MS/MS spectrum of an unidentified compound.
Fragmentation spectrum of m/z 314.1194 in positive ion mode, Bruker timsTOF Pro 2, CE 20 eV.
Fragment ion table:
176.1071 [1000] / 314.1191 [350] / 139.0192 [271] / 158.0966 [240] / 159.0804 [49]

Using [M+H]+, the arithmetic 314.1194 - 1.0073 gives 313.1121 Da for M.
Against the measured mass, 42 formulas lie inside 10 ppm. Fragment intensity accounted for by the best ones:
C18H16FNO3 +2.2 ppm, 100%
C15H21Cl2N3 +2.8 ppm, 100%
C14H15N7S +3.7 ppm, 100%
C21H15NO2 +5.9 ppm, 100%
C11H19N7S2 -7.1 ppm, 100%
Spectrum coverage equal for C18H16FNO3 and C15H21Cl2N3. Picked C18H16FNO3, +2.2 ppm, RDBE 11.
Key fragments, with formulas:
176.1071 C11H14NO+, loss of C7H3FO2
159.0804 C11H11O+, loss of C7H6FNO2
158.0966 C11H12N+, loss of C7H5FO3
139.0192 C7H4FO2+, loss of C11H13NO
Cleaved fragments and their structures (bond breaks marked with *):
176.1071 *N1CCC2(C1)OCc1ccccc12
159.0804 *CCC1(C*)OCc2ccccc21
139.0192 *C(=O)c1ccc(F)cc1O
Result: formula C18H16FNO3, SMILES c1cc(F)cc(O)c1C(=O)N1CCC2(C1)OCc1ccccc12
